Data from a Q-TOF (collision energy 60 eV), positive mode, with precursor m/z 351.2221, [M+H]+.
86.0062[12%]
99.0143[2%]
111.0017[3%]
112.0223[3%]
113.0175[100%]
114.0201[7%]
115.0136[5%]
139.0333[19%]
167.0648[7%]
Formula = C18H30N4OS
Precursor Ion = C18H31N4OS+
Fragments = 167.0648 C8H11N2S+; 139.0333 C6H7N2S+; 113.0175 C4H5N2S+; 86.0062 C3H4NS+
Rdbe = 6
Smiles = c1(N2CCC(N3CCN(C(=O)CCC(C)C)CC3)CC2)nccs1
